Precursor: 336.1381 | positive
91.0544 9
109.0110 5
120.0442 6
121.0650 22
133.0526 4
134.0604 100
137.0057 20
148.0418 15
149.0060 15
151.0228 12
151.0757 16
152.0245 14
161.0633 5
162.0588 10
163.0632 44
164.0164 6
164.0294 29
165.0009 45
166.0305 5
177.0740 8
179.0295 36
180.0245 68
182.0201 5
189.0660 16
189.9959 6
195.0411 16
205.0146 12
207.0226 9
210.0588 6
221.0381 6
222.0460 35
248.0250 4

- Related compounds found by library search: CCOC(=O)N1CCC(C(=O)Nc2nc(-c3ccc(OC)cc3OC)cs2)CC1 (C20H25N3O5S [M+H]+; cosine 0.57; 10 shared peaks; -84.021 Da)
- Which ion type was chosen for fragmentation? [M+H]+
- Which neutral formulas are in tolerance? C14H15F2N7O (+0.6 ppm), C16H21N3O3S (+1.4 ppm), C12H25F3NO2PS (+3.7 ppm), C9H18FN9O2S (+6.0 ppm); 57 CHNOPSFCl formulas within 10 ppm
- Which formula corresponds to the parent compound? C16H21N3O3S
- Identify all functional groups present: methoxy, urea, benzene ring, thiazole
- Elucidated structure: COc1ccc(-c2csc(NC(=O)NC(C)(C)C)n2)c(OC)c1
- Which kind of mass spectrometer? Bruker timsTOF Pro 2
- Which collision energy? 60 eV
- Collision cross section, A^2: 181.6
